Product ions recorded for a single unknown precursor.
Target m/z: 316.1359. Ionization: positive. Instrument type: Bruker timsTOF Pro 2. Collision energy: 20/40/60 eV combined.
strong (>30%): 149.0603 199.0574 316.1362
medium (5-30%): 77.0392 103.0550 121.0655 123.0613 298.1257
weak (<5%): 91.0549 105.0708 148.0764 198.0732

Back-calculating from [M+H]+, 316.1359 - 1.0073 yields a neutral mass of 315.1286 Da.
Elemental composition C15H19F2NO4 (+1.3 ppm, RDBE 6), picked from 40 formulas within 10 ppm.
Interpretation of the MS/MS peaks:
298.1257 C15H18F2NO3+, loss of water (H2O)
199.0574 C10H9F2O2+, loss of C5H11NO2
198.0732 C10H10F2NO+, loss of C5H10O3
Parts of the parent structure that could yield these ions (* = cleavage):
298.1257 *CC1(NC(=O)c2cc(C)c(OC(F)F)c(C)c2)CCOC1
199.0574 *C(=O)c1cc(C)c(OC(F)F)c(C)c1
Structure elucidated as Cc1cc(C(=O)NC2(CO)CCOC2)cc(C)c1OC(F)F; its formula is C15H19F2NO4.
The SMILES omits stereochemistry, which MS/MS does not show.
